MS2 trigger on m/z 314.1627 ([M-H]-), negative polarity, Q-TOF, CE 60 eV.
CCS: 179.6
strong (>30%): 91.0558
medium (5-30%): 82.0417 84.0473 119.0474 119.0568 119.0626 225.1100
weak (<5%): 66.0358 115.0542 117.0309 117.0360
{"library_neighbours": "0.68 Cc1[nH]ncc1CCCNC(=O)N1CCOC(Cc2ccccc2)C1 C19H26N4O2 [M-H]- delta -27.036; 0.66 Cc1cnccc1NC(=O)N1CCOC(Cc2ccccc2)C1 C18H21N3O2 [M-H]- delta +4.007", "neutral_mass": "315.1695", "formula": "C16H21N5O2", "fragments": "117.0360 C8H5O-; 115.0542 C9H7-; 91.0558 C7H7-; 84.0473 C4H6NO-; 82.0417 C3H4N3-; 66.0358 C4H4N-", "groups": "urea; benzene ring; morpholine", "smiles": "c1cccc(CC2CN(C(=O)NCc3ncnn3C)CCO2)c1"}
